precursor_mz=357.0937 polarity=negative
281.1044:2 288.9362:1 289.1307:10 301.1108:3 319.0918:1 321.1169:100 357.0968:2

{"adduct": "[M+Cl]-", "neutral_mass": "322.1241", "candidate_formulas": "C15H16F2N4O2 (+0.5 ppm), C11H21F3O7 (+1.1 ppm), C18H18N4S (-2.9 ppm), C19H24Cl2 (-3.7 ppm); 25 CHNOPSFCl formulas within 5 ppm", "formula": "C15H16F2N4O2", "smiles": "CC(=O)Nc1cc(C(=O)Nc2cnn(C)c2C(F)F)ccc1C", "instrument": "Orbitrap ID-X", "collision_energy": "NCE 15"}
